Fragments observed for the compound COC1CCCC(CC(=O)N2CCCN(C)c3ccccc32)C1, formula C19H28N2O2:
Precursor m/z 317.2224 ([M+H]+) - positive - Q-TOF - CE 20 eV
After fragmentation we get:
81.0705   12%;
95.0861   29%;
123.0810   36%;
155.1072   72%;
163.1236   100%;
285.1967   82%;
317.2230   75%
